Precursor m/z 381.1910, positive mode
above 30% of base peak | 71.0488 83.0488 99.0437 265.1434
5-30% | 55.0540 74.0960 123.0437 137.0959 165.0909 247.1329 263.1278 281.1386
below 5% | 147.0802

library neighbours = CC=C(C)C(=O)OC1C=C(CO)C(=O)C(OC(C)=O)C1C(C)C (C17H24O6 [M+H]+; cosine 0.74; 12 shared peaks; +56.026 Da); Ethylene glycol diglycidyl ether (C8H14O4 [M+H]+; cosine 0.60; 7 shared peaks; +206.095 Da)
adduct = [M+H]+
formula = C20H28O7
precursor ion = C20H29O7+
np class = Terpenoids; Sesquiterpenoids; Germacrane sesquiterpenoids
smiles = CC=C(C)C(=O)OC1C=C(CO)C(=O)C(OC(=O)C(C)=CCO)C1C(C)C
instrument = Orbitrap ID-X
collision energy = 15% (normalized)
